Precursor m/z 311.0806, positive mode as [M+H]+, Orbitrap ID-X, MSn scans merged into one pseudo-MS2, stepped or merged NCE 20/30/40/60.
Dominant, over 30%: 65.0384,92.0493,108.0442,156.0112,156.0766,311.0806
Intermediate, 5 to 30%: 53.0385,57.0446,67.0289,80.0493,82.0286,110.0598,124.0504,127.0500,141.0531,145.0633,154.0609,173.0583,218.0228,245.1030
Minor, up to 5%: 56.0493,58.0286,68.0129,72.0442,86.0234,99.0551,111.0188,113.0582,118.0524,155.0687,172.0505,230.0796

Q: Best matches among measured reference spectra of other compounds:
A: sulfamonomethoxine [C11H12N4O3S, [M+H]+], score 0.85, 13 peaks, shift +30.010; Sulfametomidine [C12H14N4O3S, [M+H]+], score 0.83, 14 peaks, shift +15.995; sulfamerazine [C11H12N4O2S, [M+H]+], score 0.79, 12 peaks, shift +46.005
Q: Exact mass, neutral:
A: 310.0736
Q: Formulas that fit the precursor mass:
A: C10H16F2N4OS2 (-0.1 ppm), C15H11ClN6 (-0.2 ppm), C12H14N4O4S (-0.8 ppm); 34 CHNOPSFCl formulas within 5 ppm
Q: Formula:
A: C12H14N4O4S
Q: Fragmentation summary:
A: 218.0228 C6H8N3O4S+, 156.0766 C6H10N3O2+, 156.0112 C6H6NO2S+, 154.0609 C6H8N3O2+, 141.0531 C5H7N3O2+, 127.0500 C5H7N2O2+, 124.0504 C5H6N3O+, 92.0493 C6H6N+
Q: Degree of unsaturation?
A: 8
Q: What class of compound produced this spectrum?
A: Benzene and substituted derivatives / Benzenesulfonamides
Q: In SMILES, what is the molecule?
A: c1(N)ccc(S(=O)(=O)Nc2cc(OC)nc(OC)n2)cc1
Q: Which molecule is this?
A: sulfadimethoxine
